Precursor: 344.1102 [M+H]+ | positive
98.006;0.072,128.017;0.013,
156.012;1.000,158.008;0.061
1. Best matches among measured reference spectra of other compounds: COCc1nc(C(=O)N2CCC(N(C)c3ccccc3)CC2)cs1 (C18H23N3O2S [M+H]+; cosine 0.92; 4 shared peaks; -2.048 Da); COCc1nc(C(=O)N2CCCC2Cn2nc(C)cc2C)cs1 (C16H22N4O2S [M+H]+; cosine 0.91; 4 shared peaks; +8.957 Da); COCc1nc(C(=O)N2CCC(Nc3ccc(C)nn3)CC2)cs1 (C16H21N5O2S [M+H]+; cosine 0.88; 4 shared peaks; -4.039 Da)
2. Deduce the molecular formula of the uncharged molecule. C14H21N3O3S2
3. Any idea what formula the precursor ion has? C14H22N3O3S2+
4. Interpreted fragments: 156.012 C6H6NO2S+; 98.006 C4H4NS+
5. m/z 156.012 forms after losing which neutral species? C8H16N2OS
6. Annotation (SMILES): COCc1nc(C(=O)N2CSCC2C(=O)NC(C)(C)C)cs1
7. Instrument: Bruker timsTOF Pro 2
8. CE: 60 eV
9. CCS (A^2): 178.4
